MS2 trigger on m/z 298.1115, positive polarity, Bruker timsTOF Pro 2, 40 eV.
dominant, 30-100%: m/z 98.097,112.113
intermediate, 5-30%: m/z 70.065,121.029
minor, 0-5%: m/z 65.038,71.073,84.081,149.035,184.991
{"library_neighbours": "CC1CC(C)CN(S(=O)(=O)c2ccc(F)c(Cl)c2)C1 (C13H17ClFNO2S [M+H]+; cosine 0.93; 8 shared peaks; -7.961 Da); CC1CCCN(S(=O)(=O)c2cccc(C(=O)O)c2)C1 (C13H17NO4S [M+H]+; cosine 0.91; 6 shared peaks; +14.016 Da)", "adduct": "[M+H]+", "formula": "C14H19NO4S", "fragments": "121.029 C7H5O2+, 112.113 C7H14N+, 98.097 C6H12N+", "groups": "carboxylic acid, sulfonamide, benzene ring, piperidine", "smiles": "CC1CC(C)CN(S(=O)(=O)c2cccc(C(=O)O)c2)C1"}
